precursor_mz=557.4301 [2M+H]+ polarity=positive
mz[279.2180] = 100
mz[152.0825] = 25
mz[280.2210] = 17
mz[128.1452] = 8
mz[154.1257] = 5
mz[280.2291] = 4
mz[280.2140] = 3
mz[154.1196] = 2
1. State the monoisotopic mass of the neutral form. 278.2107
2. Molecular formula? C15H26N4O
3. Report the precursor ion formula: C30H53N8O2+
4. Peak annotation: 279.2180 C15H27N4O+; 152.0825 C7H10N3O+; 128.1452 C8H18N+
5. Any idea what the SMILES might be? CCCn1cc(NC(=O)N2CCCCC2C(C)C)cn1
6. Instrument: Bruker timsTOF Pro 2
7. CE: 20/40/60 eV combined
8. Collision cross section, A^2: 250.5
